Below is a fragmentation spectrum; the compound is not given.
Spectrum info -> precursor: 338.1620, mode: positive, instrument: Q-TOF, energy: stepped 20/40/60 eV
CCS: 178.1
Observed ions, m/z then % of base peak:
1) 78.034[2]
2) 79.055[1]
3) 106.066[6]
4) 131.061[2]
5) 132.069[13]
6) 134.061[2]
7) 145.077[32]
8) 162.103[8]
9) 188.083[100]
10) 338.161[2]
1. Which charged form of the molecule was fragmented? [M+H]+
2. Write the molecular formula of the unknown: C18H19N5O2
3. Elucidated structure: NC(=O)C(NC(=O)NCCc1cn2ccccc2n1)c1ccccc1
